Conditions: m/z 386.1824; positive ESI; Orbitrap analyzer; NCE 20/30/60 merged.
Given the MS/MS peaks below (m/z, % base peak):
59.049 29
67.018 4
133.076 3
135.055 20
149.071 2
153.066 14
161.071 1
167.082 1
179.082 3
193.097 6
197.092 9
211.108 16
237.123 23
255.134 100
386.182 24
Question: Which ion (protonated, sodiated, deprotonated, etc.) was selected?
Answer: [M+H]+
Question: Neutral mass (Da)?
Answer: 385.1750
Question: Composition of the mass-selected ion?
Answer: C19H24N5O4+
Question: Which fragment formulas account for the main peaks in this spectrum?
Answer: 237.123 C12H17N2O3+; 135.055 C7H7N2O+; 59.049 C3H7O+
Question: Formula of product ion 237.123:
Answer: C12H17N2O3+
Question: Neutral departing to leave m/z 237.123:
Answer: C7H7N3O
Question: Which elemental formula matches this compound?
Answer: C19H23N5O4
Question: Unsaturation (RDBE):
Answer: 11
Question: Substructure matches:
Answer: amide; lactam; methoxy; pyridine; pyrazole
Question: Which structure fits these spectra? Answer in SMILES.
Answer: COCCn1nc(C(=O)N2CC(=O)Nc3cnccc32)c2c1C(C)OC(C)C2
